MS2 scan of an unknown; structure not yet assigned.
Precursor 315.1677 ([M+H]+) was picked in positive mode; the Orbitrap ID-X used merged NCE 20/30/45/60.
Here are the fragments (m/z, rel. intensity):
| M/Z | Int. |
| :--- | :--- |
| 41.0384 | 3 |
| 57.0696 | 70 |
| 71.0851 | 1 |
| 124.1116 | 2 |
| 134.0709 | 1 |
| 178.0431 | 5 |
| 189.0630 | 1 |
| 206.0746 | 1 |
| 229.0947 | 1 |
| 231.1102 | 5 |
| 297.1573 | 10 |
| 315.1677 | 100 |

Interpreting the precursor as [M+H]+ gives M = 315.1677 - 1.0073, i.e. 314.1604 Da.
15 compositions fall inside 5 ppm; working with C16H21F3N2O (-0.6 ppm; RDBE 6).
So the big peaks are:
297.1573 C16H20F3N2+, loss of water (H2O)
231.1102 C11H14F3N2+, loss of C5H8O
57.0696 C4H9+, loss of C12H13F3N2O; butyl cation
Fragment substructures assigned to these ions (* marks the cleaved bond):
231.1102 *Nc1cc(C(F)(F)F)ccc1N1CCCC1
57.0696 *C(C)(C)C
Conclusion: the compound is CC(C)(C)C(=O)Nc1cc(C(F)(F)F)ccc1N1CCCC1, formula C16H21F3N2O.
Other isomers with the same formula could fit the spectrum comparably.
